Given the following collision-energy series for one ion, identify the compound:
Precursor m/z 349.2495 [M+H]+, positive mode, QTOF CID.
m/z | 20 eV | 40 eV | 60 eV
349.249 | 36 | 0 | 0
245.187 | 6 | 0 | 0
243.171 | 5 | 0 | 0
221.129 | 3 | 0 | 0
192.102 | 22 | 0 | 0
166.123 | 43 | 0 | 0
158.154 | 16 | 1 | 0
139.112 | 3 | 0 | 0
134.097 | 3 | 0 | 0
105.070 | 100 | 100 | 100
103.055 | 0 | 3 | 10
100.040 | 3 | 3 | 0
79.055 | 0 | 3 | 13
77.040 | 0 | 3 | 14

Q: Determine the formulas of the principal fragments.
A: 192.102 C11H14NO2+, 166.123 C10H16NO+, 158.154 C9H20NO+, 105.070 C8H9+, 103.055 C8H7+, 79.055 C6H7+, 77.040 C6H5+
Q: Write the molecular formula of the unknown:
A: C20H32N2O3
Q: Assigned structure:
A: C1(CNC(=O)N(CCO)Cc2ccc(C)cc2)CCOC1C(C)(C)C
